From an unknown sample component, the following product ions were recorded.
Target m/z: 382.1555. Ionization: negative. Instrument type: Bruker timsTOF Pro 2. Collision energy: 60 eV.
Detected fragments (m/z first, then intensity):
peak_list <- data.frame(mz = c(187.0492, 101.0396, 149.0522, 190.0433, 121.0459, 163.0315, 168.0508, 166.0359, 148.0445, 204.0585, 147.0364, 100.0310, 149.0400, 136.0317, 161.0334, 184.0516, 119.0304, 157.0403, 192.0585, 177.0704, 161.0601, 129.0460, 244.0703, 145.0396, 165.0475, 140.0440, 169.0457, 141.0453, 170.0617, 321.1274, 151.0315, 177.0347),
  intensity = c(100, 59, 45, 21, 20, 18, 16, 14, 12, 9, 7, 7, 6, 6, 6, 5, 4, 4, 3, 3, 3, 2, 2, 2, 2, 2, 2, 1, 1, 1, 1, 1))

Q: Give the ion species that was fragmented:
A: [M-H]-
Q: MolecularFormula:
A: C19H21F4N3O
Q: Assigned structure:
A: CC(C)(CNC(=O)C1CCc2[nH]nc(C(F)(F)F)c2C1)c1cccc(F)c1
